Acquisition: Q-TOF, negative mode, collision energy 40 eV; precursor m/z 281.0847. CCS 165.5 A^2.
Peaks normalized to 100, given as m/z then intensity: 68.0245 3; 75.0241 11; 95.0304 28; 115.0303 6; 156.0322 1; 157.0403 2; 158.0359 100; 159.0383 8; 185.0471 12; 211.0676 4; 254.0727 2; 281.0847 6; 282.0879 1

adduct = [M-H]-
formula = C15H11FN4O
smiles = O=C(Nc1cccc(-n2cnnc2)c1)c1cccc(F)c1
name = 3-fluoro-N-[3-(4H-1,2,4-triazol-4-yl)phenyl]benzamide
